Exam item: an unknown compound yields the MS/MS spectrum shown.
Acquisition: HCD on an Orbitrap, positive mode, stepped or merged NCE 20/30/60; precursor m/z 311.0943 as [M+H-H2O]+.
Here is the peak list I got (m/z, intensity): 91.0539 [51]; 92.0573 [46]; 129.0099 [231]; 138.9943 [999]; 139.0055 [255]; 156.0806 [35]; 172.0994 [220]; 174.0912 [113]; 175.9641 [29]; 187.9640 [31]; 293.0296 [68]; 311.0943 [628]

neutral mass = 328.0979
precursor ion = C18H16ClN2O+
fragments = 174.0912 C11H12NO+; 172.0994 C11H12N2+; 156.0806 C11H10N+; 138.9943 C7H4ClO+
formula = C18H17ClN2O2
rdbe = 11
groups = amide; alcohol; benzene ring; indole; aryl chloride
smiles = c1cccc2c1c(C(O)CNC(=O)c1cccc(Cl)c1)cn2C
